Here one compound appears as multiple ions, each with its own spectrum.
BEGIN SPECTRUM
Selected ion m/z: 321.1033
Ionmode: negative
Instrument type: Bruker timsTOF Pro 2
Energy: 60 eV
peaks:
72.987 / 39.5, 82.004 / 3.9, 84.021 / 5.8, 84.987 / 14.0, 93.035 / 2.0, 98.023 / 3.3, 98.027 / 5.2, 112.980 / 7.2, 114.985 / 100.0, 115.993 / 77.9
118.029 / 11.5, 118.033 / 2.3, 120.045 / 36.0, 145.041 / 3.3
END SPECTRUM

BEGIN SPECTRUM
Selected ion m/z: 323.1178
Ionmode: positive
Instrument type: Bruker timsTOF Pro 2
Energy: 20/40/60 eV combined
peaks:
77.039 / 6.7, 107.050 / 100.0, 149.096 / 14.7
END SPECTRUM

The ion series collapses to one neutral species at 322.1106 from 321.1033 as [M-H]-; 322.1105 from 323.1178 as [M+H]+.
Q: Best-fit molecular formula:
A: C14H18N4O3S
Q: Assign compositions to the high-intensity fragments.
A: from the [M-H]- precursor, 120.045 C7H6NO-; 118.029 C7H4NO-; 115.993 C2H2N3OS-; 112.980 C3HN2OS-; 84.021 C2H2N3O-
Q: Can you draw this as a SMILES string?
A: CC(C)Oc1ccc(CNC(=O)CSc2n[nH]c(=O)[nH]2)cc1
